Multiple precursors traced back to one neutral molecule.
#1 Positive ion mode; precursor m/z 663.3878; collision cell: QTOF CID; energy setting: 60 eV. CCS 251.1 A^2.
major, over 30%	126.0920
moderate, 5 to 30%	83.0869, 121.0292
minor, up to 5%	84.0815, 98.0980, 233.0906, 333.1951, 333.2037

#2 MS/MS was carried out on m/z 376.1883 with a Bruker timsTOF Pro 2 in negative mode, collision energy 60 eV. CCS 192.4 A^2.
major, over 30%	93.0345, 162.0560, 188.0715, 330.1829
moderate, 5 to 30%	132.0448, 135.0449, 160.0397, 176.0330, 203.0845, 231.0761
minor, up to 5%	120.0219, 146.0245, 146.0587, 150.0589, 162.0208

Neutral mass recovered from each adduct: 331.1903 from 663.3878 as [2M+H]+, 331.1901 from 376.1883 as [M+HCOO]-.
formula: C18H25N3O3
fragments: from the [M+HCOO]- precursor, 330.1829 C18H24N3O3-, 188.0715 C11H10NO2-, 162.0560 C9H8NO2-, 135.0449 C8H7O2-, 93.0345 C6H5O-
smiles: CC1CCN(C(=O)N2CCN(C(=O)c3cccc(O)c3)CC2)CC1
name: 3-[4-(4-methylpiperidine-1-carbonyl)piperazine-1-carbonyl]phenol
